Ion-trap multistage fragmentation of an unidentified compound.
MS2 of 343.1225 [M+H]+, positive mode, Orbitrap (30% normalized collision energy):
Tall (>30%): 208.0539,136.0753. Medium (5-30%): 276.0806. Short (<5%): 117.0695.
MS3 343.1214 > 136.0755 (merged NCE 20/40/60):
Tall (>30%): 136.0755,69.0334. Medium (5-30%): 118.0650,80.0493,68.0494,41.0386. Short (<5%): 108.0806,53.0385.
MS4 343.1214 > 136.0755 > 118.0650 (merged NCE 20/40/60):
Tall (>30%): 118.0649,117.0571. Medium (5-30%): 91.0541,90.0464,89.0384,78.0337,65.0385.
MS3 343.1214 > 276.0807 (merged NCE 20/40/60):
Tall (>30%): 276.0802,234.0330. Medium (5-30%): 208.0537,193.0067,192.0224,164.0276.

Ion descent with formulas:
C17H19N4O2S+ -(C9H9N3OS)-> C8H10NO+ -(H2O)-> C8H8N+
C17H19N4O2S+ -(C4H5N)-> C13H14N3O2S+
- Proposed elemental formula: C17H18N4O2S
- SMILES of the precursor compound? CC(=O)Nc1ccc2nc(NC(=O)CCCn3cccc3)sc2c1
